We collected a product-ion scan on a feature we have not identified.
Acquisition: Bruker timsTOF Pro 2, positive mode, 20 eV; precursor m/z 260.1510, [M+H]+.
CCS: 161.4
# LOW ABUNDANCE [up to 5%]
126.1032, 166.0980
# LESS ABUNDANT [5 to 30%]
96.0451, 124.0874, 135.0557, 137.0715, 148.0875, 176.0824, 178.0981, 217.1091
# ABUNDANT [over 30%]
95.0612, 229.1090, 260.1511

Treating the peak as [M+H]+ leaves a neutral of 260.1510 - 1.0073 = 259.1437 Da.
The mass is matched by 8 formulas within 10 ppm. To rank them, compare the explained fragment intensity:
C11H22N3O2P -4.8 ppm, 57%
C13H17N5O +1.6 ppm, 56%
C13H25NS2 +3.4 ppm, 17%
Result: C13H17N5O (+1.6 ppm, RDBE 8). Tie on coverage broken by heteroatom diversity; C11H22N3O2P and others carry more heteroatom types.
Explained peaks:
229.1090 C12H13N4O+, loss of methylamine (CH5N)
178.0981 C9H12N3O+, loss of C4H6N2
176.0824 C9H10N3O+, loss of C4H8N2
137.0715 C7H9N2O+, loss of C6H9N3
135.0557 C7H7N2O+, loss of C6H11N3
124.0874 C6H10N3+, loss of C7H8N2O
95.0612 C5H7N2+, loss of C8H11N3O
Explained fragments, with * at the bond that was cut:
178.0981 *CN(C)C(=O)c1cnc(C)nc1C
176.0824 *CN(C)C(=O)c1cnc(C)nc1C
137.0715 *C(=O)c1cnc(C)nc1C
135.0557 *C(=O)c1cnc(C)nc1C
Compound: N,2,4-trimethyl-N-[(1-methyl-1H-pyrazol-4-yl)methyl]pyrimidine-5-carboxamide. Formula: C13H17N5O. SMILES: Cc1ncc(C(=O)N(C)Cc2cnn(C)c2)c(C)n1.
